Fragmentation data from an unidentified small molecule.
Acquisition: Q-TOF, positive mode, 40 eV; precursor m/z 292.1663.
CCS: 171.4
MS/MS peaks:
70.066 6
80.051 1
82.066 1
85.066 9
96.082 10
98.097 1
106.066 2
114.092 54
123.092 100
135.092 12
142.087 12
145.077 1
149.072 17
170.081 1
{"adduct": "[M+H]+", "precursor_ion": "C15H22N3O3+", "formula": "C15H21N3O3", "name": "N-(2,6-dimethylpyridin-3-yl)-2-(3-hydroxy-2-oxoazepan-1-yl)acetamide", "smiles": "c1(NC(=O)CN2CCCCC(O)C2=O)ccc(C)nc1C"}
